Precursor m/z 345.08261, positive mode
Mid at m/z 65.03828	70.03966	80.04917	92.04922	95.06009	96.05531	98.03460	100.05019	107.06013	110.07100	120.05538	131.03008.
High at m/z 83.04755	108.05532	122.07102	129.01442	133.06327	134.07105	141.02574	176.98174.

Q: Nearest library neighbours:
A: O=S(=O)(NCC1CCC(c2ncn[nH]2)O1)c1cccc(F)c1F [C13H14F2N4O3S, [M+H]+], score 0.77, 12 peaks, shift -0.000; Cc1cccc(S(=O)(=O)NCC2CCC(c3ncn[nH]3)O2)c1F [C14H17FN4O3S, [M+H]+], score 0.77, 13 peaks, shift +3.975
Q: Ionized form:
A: [M+H]+
Q: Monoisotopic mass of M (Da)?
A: 344.0755
Q: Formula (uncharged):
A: C13H14F2N4O3S
Q: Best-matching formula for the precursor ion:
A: C13H15F2N4O3S+
Q: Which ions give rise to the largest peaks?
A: 176.98174 C6H3F2O2S+; 134.07105 C7H8N3+; 133.06327 C7H7N3+; 122.07102 C6H8N3+; 108.05532 C5H6N3+
Q: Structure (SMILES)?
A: O=S(=O)(NCC1CCC(c2ncn[nH]2)O1)c1ccc(F)cc1F
Q: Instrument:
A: Orbitrap ID-X
Q: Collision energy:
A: 60% (normalized)
